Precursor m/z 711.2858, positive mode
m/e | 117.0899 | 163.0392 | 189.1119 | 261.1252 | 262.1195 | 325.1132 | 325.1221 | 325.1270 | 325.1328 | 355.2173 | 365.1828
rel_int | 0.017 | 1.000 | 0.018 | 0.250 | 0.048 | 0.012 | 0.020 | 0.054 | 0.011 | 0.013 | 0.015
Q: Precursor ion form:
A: [2M+Na]+
Q: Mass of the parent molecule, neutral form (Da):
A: 344.1485
Q: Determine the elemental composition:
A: C17H20N4O4
Q: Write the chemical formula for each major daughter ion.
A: 325.1270 C15H18N4NaO3+; 163.0392 C9H7O3+
Q: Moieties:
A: amide; tertiary amine; benzene ring; piperazine
Q: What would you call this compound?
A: 1-(2,3-dihydro-1,4-benzodioxine-6-carbonyl)-4-[(5-methyl-1,2,4-oxadiazol-3-yl)methyl]piperazine
Q: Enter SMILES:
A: Cc1nc(CN2CCN(C(=O)c3ccc4c(c3)OCCO4)CC2)no1
Q: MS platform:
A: Bruker timsTOF Pro 2
Q: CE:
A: 60 eV
Q: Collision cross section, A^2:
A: 261.9
